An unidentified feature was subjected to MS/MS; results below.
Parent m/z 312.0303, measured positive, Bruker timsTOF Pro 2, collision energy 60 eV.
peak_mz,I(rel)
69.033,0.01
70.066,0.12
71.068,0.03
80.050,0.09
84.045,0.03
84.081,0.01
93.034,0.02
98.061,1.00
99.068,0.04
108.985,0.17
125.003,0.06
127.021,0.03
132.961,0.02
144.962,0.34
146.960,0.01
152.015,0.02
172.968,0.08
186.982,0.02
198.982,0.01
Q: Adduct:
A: [M+H]+
Q: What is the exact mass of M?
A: 311.0228
Q: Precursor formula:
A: C13H12Cl2N3O2+
Q: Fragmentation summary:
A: 144.962 C6H3Cl2+; 108.985 C6H2Cl+; 98.061 C5H8NO+; 84.045 C4H6NO+; 80.050 C5H6N+; 70.066 C4H8N+
Q: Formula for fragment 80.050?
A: C5H6N+
Q: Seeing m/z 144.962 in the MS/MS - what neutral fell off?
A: C7H9N3O2
Q: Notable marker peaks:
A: 70.066 = pyrrolinium (proline/pyrrolidine immonium)
Q: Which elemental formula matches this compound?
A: C13H11Cl2N3O2
Q: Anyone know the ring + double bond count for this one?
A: 9
Q: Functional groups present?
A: lactam, benzene ring, aryl chloride
Q: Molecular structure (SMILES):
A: O=C1CC(c2nc(-c3cc(Cl)cc(Cl)c3)no2)CN1C
